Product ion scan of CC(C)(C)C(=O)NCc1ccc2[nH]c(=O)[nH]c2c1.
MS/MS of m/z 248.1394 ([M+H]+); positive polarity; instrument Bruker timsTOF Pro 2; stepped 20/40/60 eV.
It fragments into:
- short (0-5%): 134.0458; 148.0512; 77.0391; 120.0697; 119.0594
- medium (5-30%): 162.0665; 135.0552; 92.0495; 107.0610
- tall (30-100%): 147.0558; 248.1399
Collision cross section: 169.9
